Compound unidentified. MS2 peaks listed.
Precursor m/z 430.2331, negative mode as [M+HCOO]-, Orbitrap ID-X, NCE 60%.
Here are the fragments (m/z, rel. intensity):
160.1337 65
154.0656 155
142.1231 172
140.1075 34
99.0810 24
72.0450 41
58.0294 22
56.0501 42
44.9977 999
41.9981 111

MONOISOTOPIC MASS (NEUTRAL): 385.2365
Elemental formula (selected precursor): C23H32N3O5-
Identify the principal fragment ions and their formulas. 154.0656 C11H8N-, 142.1231 C8H16NO-, 41.9981 CNO-
State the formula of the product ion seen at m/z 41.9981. CNO-
m/z 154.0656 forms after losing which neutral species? C12H24N2O5
Diagnostic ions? 41.9981 = cyanate
What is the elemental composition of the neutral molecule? C22H31N3O3
Rings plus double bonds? 9
Substructures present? alcohol, urea, benzene ring, pyridine
What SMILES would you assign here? CC(NC(=O)NC(CO)CC(O)C(C)(C)C)c1ccc(-c2ccncc2)cc1
